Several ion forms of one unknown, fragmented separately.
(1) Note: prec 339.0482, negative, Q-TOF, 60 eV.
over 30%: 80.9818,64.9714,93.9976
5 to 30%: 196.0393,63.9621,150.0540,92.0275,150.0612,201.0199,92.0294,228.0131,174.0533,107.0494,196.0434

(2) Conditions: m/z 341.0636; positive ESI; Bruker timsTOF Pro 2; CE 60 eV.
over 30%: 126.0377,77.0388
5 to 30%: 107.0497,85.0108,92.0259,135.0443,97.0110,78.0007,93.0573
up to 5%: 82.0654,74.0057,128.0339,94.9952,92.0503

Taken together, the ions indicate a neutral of 340.0555 from 339.0482 as [M-H]-, 340.0563 from 341.0636 as [M+H]+.
Q: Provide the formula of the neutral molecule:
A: C14H16N2O4S2
Q: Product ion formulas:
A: from the [M+H]+ precursor, 135.0443 C8H7O2+, 107.0497 C7H7O+, 92.0259 C6H4O+, 85.0108 C4H5S+, 77.0388 C6H5+
Q: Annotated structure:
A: CNS(=O)(=O)c1ccc(CNC(=O)c2cccc(OC)c2)s1
